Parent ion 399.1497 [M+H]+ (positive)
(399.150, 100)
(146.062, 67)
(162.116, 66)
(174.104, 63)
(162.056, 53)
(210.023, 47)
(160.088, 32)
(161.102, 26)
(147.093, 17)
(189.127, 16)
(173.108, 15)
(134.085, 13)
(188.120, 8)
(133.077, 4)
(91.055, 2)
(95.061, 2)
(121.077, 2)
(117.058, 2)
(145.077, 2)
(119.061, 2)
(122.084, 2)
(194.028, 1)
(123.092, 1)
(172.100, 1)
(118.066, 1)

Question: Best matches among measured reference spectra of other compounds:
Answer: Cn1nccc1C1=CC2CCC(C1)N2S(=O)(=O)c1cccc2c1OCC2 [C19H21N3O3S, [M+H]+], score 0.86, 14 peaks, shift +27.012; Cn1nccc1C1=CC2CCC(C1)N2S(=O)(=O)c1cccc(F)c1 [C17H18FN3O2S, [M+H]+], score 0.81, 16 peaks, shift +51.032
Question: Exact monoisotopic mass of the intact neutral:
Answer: 398.1413
Question: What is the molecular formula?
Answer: C20H22N4O3S
Question: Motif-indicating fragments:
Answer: 91.055 = benzyl/tropylium
Question: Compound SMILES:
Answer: CN1C(=O)Cc2cc(S(=O)(=O)N3C4C=C(c5ccnn5C)CC3CC4)ccc21
Question: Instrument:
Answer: Bruker timsTOF Pro 2
Question: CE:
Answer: 40 eV
Question: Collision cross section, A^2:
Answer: 201.6
